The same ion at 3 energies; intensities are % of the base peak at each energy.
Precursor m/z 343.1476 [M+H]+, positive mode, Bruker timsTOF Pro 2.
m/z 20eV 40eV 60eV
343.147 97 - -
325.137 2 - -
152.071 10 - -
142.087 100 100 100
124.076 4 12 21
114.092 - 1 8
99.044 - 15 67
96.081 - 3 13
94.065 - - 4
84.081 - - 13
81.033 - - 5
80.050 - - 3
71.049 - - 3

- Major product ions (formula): 142.087 C7H12NO2+, 124.076 C7H10NO+, 99.044 C5H7O2+, 96.081 C6H10N+, 84.081 C5H10N+
- From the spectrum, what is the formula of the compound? C16H20F2N2O4
- Candidate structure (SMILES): C(=O)(CN1CCCC(C(=O)O)C1)Nc1cc(C)ccc1OC(F)F
